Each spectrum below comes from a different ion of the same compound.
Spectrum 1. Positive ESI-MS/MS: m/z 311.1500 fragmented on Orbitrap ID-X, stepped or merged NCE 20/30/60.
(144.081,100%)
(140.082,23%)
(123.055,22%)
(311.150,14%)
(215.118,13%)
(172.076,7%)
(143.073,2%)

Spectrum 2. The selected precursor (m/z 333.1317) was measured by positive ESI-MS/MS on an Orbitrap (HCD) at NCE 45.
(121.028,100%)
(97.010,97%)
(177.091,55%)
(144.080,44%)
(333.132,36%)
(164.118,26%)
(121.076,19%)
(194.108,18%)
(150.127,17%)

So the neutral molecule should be 310.1427 from 311.1500 as [M+H]+; 310.1425 from 333.1317 as [M+Na]+.
Molecular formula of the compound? C17H18N4O2
What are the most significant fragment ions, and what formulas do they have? from the [M+Na]+ precursor, 144.080 C10H10N+
Can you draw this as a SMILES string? Cn1cc(CC(=O)NCCn2ncccc2=O)c2ccccc21
